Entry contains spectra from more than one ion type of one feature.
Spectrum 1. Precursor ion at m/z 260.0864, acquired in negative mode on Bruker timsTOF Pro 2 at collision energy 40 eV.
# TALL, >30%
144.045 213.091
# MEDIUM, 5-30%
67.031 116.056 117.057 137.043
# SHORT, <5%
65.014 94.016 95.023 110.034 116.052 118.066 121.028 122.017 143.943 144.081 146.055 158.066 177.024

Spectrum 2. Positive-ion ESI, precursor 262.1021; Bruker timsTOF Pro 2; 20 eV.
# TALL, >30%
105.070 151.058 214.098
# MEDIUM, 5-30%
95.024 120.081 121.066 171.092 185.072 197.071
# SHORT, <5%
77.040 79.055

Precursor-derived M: 261.0937 from 260.0864 as [M-H]-, 261.0948 from 262.1021 as [M+H]+.
- Neutral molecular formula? C13H15N3OS
- Assign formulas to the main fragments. from the [M+H]+ precursor, 214.098 C12H12N3O+; 197.071 C12H9N2O+; 151.058 C9H11S+; 120.081 C8H10N+; 105.070 C8H9+
- Canonical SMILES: CSCc1cccc(CNC(=O)c2cc[nH]n2)c1
